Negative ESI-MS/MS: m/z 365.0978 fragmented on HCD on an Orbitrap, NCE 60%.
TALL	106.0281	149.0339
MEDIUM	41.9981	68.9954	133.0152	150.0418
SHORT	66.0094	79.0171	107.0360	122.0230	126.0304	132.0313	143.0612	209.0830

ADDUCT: [M-H]-
FRAGMENTS: 150.0418 C5H4N5O-; 133.0152 C5HN4O-; 106.0281 C4H2N4-; 68.9954 CF3-; 41.9981 CNO-
DIAGNOSTIC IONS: 41.9981 = cyanate
FORMULA: C15H13F3N6O2
RDBE: 11
SMILES: Nc1nc(OCc2ccc(CNC(=O)C(F)(F)F)cc2)c2[nH]cnc2n1
